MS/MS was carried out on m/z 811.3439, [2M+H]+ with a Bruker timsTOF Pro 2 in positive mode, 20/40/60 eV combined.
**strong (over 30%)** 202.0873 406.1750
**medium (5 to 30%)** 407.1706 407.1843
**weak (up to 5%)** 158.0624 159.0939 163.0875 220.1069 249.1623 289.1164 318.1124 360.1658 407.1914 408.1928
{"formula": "C23H23N3O4", "fragments": "406.1750 C23H24N3O4+; 202.0873 C12H12NO2+", "smiles": "O=C(NC(Cc1c[nH]c2ccccc12)C(=O)O)c1ccc(N2CCCCC2=O)cc1"}
